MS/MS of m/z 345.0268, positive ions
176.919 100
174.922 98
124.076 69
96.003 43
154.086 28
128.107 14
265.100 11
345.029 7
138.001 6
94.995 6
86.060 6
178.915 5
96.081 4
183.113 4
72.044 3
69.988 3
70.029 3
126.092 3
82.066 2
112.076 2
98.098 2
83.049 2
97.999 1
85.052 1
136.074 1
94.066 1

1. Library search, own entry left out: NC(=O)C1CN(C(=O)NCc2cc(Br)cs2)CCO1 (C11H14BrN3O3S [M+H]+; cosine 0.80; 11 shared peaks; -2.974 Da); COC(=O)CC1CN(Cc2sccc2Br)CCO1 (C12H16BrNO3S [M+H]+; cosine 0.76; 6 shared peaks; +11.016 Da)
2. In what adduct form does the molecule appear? [M+H]+
3. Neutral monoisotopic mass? 344.0194
4. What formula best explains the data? C13H17BrN2O2S
5. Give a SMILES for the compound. O=C(NCc1ccc(Br)s1)N1CCOCC1C1CC1
6. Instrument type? Bruker timsTOF Pro 2
7. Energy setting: stepped 20/40/60 eV
8. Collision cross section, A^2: 170.1
